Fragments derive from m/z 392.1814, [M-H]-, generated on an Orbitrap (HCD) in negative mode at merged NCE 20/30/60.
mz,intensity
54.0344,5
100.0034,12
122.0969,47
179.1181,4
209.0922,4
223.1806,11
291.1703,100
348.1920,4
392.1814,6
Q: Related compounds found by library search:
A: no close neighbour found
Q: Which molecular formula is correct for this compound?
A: C19H27N3O6
Q: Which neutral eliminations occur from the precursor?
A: CO2 (carbon dioxide) to 348.1920
Q: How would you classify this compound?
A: Amino acids, peptides, and analogues
Q: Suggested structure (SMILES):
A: O=C(O)CNC(=O)C1C(=O)N(C2CCCCC2)C(=O)N(C2CCCCC2)C1=O
Q: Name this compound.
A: Daprodustat
